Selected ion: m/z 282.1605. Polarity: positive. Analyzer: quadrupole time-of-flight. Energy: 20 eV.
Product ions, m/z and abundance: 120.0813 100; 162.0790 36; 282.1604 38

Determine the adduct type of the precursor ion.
[M+H]+
Proposed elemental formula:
C17H19N3O
Q: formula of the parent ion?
C17H20N3O+
Which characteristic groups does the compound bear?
lactam; aniline nitrogen; benzene ring; pyridine
Translate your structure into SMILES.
Cc1ccnc(C(C)Nc2ccc3c(c2)CCC(=O)N3)c1
